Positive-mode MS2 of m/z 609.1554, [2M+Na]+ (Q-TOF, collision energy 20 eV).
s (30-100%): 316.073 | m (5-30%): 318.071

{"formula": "C13H15N3O3S"}
